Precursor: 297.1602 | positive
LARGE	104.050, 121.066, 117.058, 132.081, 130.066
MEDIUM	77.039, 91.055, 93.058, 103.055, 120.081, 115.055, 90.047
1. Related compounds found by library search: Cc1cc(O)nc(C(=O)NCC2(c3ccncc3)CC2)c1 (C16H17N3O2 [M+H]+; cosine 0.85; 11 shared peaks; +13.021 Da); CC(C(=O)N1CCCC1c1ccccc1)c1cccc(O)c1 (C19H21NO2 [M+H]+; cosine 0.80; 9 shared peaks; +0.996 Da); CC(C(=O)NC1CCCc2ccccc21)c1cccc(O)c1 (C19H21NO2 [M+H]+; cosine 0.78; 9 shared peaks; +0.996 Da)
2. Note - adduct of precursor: [M+H]+
3. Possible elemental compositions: C18H20N2O2 (+1.5 ppm), C15H21FN2O3 (-2.4 ppm), C10H24N4O4S (+3.7 ppm), C11H25FN4S2 (+8.3 ppm), C15H24N2O2S (-9.9 ppm); 25 CHNOPSFCl formulas within 10 ppm
4. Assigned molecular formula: C18H20N2O2
5. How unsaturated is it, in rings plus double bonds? 10
6. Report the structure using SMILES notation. COc1ccc(CC(=O)NCC2(c3ccncc3)CC2)cc1
7. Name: 2-(4-methoxyphenyl)-N-{[1-(pyridin-4-yl)cyclopropyl]methyl}acetamide
8. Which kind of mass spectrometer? Bruker timsTOF Pro 2
9. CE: 60 eV
10. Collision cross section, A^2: 166.9
